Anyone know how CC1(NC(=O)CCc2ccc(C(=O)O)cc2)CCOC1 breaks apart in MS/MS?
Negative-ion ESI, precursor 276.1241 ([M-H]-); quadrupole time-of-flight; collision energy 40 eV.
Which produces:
m_z:77.0405, relInt:2, label:C6H5-
m_z:103.0551, relInt:15, label:C8H7-
m_z:105.0716, relInt:2, label:C8H9-
m_z:131.0499, relInt:26
m_z:148.0767, relInt:100
m_z:161.0999, relInt:11
m_z:202.1221, relInt:12
m_z:204.1069, relInt:2, label:C12H14NO2-
m_z:232.1379, relInt:7, label:C14H18NO2-
Ion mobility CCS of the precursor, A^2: 170.1
